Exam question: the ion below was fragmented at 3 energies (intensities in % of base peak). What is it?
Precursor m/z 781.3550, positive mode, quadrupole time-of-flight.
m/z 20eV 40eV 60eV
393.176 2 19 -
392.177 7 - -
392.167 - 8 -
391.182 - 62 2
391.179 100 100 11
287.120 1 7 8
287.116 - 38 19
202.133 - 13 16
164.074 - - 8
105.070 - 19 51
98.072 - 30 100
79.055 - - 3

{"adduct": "[2M+H]+", "fragments": "202.133 C12H16N3+, 105.070 C8H9+, 98.072 C4H8N3+", "formula": "C19H26N4O3S", "smiles": "Cc1cn(C(C)c2ccccc2)nc1NC(=O)NCC1CCS(=O)(=O)CC1"}
